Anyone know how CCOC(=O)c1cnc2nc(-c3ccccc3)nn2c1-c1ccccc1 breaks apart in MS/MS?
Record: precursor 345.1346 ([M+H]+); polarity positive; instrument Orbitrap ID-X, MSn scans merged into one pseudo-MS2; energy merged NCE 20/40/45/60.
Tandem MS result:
tall (over 30%): 299.093 317.103 345.135
medium (5 to 30%): 53.002 104.049 105.033 129.033 144.055
